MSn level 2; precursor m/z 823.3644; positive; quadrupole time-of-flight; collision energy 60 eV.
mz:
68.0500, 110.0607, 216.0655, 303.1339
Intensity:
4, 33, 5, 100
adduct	[2M+H]+
neutral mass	411.1794
formula	C22H25N3O5
fragments	303.1339 C16H19N2O4+, 216.0655 C12H10NO3+, 110.0607 C6H8NO+
groups	amide; imide; benzene ring; pyrrolidine
smiles	Cc1noc(C)c1COC1CCN(C(=O)c2ccc(CN3C(=O)CCC3=O)cc2)C1
